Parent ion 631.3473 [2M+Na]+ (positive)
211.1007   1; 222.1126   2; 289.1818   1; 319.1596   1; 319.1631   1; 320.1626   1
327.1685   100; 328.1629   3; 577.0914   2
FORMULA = C17H24N2O3
PRECURSOR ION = C34H48N4NaO6+
FRAGMENTS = 327.1685 C17H24N2NaO3+
SMILES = c1cc(CN(C(=O)CN2CC(O)C3(CC3)C2)C2CC2)oc1C
NAME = N-cyclopropyl-2-{7-hydroxy-5-azaspiro[2.4]heptan-5-yl}-N-[(5-methylfuran-2-yl)methyl]acetamide
INSTRUMENT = Bruker timsTOF Pro 2
COLLISION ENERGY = stepped 20/40/60 eV
CCS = 246.3
